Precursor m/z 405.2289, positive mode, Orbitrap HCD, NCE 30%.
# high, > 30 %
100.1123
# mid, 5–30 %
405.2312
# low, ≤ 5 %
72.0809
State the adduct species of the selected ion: [M+H]+. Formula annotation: C24H28N4O2. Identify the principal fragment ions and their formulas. 100.1123 C6H14N+. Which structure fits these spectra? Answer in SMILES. CCN(CC)CCn1c2ccccc2n2c(C(C)=O)c(-c3ccc(OC)cc3)nc12.
